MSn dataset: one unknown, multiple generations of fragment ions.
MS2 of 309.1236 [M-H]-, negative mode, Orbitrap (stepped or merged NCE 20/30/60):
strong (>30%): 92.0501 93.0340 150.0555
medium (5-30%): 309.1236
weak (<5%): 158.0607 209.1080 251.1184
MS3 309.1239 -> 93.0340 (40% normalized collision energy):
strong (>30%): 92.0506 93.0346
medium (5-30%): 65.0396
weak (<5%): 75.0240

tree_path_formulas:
C18H17N2O3- -(C12H12N2O2)-> C6H5O-
Proposed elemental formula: C18H18N2O3. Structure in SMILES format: O=C(COc1ccccc1)NC1CC(=O)N(c2ccccc2)C1.
